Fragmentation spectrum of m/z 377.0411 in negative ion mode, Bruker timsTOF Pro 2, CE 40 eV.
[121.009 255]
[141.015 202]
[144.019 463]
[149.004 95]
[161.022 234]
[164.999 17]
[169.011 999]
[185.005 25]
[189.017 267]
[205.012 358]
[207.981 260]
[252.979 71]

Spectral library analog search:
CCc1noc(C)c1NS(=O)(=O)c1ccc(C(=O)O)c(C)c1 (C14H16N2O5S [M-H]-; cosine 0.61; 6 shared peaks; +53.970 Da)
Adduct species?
[M-H]-
Theoretical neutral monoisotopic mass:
378.0497
Formula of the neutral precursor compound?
C14H13F3N2O5S
Composition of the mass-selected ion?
C14H12F3N2O5S-
Assigned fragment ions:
252.979 C8H4F3O4S-; 207.981 C7H3F3O2S-; 189.017 C8H4F3O2-; 169.011 C8H3F2O2-; 161.022 C7H4F3O-; 141.015 C7H3F2O-
2D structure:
CCc1onc(C)c1NS(=O)(=O)c1ccc(C(=O)O)c(C(F)(F)F)c1
